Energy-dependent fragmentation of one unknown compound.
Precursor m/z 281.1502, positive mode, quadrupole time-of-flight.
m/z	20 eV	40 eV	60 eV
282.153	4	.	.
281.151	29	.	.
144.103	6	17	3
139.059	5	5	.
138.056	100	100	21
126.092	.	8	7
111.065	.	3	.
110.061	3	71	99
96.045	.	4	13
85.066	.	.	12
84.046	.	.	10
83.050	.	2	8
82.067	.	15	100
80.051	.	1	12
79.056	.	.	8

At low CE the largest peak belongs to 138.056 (C7H8NO2+); by high CE, 82.067 (C5H8N+) is largest.
Selected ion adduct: [M+H]+
Main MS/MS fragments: 144.103 C7H14NO2+; 138.056 C7H8NO2+; 110.061 C6H8NO+; 96.045 C5H6NO+; 85.066 C5H9O+; 84.046 C4H6NO+; 82.067 C5H8N+; 80.051 C5H6N+
Identify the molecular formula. C14H20N2O4
Structure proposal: Cc1cc(CCC(=O)N2CCC(CC(=O)O)CC2)no1
